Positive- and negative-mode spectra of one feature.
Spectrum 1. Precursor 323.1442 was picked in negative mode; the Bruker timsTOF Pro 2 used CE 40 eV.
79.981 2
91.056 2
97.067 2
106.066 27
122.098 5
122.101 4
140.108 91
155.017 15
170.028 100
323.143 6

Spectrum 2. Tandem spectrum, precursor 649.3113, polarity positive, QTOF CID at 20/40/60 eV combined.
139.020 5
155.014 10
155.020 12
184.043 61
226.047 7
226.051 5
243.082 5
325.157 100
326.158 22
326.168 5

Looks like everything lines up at 324.1515 from 323.1442 as [M-H]-, 324.1520 from 649.3113 as [2M+H]+ neutral.
Q: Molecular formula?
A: C16H24N2O3S
Q: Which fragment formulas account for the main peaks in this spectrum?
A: from the [2M+H]+ precursor, 325.157 C16H25N2O3S+; 184.043 C8H10NO2S+
Q: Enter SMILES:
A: Cc1ccc(S(=O)(=O)NCCC(=O)NC2CCCCC2)cc1
